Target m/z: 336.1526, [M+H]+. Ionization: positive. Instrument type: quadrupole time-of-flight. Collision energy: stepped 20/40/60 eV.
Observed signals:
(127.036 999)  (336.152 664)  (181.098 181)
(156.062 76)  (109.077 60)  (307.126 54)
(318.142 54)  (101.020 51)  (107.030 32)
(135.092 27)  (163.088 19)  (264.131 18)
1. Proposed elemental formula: C17H19F2N3O2
2. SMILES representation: Cc1c(C2CN(Cc3ccc(F)c(F)c3)CC2C(=O)O)cnn1C
